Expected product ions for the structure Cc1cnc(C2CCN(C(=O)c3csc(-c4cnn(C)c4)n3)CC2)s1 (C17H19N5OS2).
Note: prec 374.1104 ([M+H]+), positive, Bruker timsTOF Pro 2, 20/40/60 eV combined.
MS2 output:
mass/charge;I(rel)
120.0562;45
137.0175;2
164.0283;21
192.0234;100
210.0339;4
374.1111;93
Collision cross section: 184.6
